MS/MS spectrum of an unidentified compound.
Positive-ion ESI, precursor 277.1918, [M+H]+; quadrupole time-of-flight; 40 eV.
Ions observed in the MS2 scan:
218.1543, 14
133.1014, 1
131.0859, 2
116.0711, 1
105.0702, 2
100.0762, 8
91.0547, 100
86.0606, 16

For [M+H]+ the neutral molecule weighs 277.1918 - 1.0073 = 276.1845.
8 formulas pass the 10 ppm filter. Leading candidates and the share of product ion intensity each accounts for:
C13H25FN2O3 -1.4 ppm, 27%
C16H24N2O2 +2.7 ppm, 100%
C9H21FN8O +8.3 ppm, 29%
The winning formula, C16H24N2O2, shows a +2.7 ppm deviation and RDBE 6.
Key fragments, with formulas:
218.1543 C14H20NO+, loss of C2H5NO
100.0762 C5H10NO+, loss of C11H15NO; methylene-morpholinium
91.0547 C7H7+, loss of C9H18N2O2; benzyl/tropylium
86.0606 C4H8NO+, loss of C12H17NO
The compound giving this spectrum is N-methyl-4-(4-phenylbutyl)morpholine-2-carboxamide, C16H24N2O2, SMILES CNC(=O)C1CN(CCCCc2ccccc2)CCO1.
